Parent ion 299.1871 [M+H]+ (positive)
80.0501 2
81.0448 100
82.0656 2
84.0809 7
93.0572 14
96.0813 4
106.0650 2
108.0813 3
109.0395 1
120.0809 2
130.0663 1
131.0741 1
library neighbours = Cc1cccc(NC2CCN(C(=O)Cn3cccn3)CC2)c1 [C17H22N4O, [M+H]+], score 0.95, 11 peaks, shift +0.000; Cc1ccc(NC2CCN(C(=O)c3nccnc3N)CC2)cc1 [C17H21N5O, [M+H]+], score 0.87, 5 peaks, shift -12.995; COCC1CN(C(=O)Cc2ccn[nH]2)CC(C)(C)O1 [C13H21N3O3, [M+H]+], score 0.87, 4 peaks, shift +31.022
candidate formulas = C17H22N4O (+1.6 ppm), C9H26N6O3S (+3.7 ppm), C11H24F2N4O3 (-6.1 ppm), C12H28FN2O3P (-7.8 ppm); 18 CHNOPSFCl formulas within 10 ppm
formula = C17H22N4O
precursor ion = C17H23N4O+
fragments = 96.0813 C6H10N+; 93.0572 C6H7N+; 84.0809 C5H10N+; 81.0448 C4H5N2+
rdbe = 9
groups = amide; aniline nitrogen; benzene ring; piperidine; pyrazole
smiles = CN(c1ccccc1)C1CCN(C(=O)Cn2cccn2)CC1
instrument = Bruker timsTOF Pro 2
collision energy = 60 eV
ccs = 163.0
